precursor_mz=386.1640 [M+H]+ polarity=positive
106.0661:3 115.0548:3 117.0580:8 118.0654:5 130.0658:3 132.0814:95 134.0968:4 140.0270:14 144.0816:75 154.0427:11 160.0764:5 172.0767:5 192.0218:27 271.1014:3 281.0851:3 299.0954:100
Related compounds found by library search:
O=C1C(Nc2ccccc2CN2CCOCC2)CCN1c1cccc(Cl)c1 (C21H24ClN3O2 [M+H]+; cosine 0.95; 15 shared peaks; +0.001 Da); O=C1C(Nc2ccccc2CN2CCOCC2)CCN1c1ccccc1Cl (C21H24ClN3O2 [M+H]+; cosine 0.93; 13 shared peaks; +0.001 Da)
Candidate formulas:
C19H20F5N3 (-2.6 ppm), C21H24ClN3O2 (+2.6 ppm), C15H26ClF2N3O4 (-3.3 ppm), C17H22F3N5S (+5.0 ppm); 83 CHNOPSFCl formulas within 10 ppm
Give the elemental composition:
C21H24ClN3O2
Can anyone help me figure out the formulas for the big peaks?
299.0954 C17H16ClN2O+, 192.0218 C10H7ClNO+, 172.0767 C11H10NO+, 154.0427 C8H9ClN+, 144.0816 C10H10N+, 140.0270 C7H7ClN+, 132.0814 C9H10N+, 117.0580 C8H7N+
Neutral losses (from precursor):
C4H9NO (morpholine) to 299.0954
Enter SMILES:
O=C1C(Nc2ccccc2CN2CCOCC2)CCN1c1ccc(Cl)cc1
Instrument:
Bruker timsTOF Pro 2
Energy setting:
40 eV
CCS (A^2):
190.3
